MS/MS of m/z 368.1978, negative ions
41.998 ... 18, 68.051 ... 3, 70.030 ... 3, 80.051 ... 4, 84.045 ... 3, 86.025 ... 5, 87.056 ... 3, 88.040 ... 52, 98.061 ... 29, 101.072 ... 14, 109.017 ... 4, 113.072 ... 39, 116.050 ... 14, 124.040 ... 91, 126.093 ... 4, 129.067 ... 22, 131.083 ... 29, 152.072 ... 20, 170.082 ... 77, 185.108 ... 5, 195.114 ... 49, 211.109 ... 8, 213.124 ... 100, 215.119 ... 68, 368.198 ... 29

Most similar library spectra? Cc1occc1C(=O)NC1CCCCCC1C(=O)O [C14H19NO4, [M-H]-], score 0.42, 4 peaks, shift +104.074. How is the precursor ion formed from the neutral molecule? [M-H]-. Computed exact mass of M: 369.2052. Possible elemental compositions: C21H27N3O3 (-0.4 ppm), C17H31F3NO2P (+1.7 ppm), C18H34ClF2NS (-4.8 ppm); 22 CHNOPSFCl formulas within 5 ppm. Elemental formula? C21H27N3O3. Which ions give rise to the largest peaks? 215.119 C13H15N2O-, 213.124 C10H17N2O3-, 170.082 C8H12NO3-, 124.040 C6H6NO2-, 88.040 C3H6NO2-. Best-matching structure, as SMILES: CC(NC(=O)C1CCC1)C(=O)N1CCOCC1Cc1c[nH]c2ccccc12. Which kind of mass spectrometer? Orbitrap ID-X, MSn scans merged into one pseudo-MS2. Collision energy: stepped or merged NCE 20/30/40/60.
